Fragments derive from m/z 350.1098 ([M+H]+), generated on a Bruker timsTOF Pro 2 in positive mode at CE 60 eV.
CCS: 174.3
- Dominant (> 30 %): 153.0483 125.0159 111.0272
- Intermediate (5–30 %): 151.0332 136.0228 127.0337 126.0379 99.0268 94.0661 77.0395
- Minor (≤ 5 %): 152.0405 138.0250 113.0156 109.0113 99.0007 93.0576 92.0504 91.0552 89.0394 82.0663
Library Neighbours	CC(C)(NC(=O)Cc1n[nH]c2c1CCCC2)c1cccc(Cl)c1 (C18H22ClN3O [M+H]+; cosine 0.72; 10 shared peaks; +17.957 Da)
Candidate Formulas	C16H25Cl2NOS (-2.5 ppm), C17H20ClN3OS (+2.8 ppm), C10H14F3N9S (-5.7 ppm), C14H24ClN3OS2 (-6.9 ppm), C10H17ClFN9S (+7.2 ppm); 87 CHNOPSFCl formulas within 10 ppm
Formula	C17H20ClN3OS
Fragments	153.0483 C7H9N2S+, 126.0379 C6H8NS+, 125.0159 C7H6Cl+
Diagnostic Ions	125.0159 = chlorobenzyl, 77.0395 = phenyl
Smiles	CC(C)(C(=O)NC1CCc2nc(N)sc2C1)c1ccc(Cl)cc1
